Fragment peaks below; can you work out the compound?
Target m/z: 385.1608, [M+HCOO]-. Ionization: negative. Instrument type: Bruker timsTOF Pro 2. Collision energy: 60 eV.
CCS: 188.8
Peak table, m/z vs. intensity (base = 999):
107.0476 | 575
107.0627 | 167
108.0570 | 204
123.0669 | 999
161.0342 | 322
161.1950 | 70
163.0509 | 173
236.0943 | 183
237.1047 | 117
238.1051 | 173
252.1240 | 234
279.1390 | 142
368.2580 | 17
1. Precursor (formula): C16H20F3N6O2-
2. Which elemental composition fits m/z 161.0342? C6H4F3N2-
3. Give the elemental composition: C15H19F3N6
4. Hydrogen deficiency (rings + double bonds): 8
5. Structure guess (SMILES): C1C(c2nc(C(F)(F)F)cn2C)CCCN1Cc1nccc(N)n1
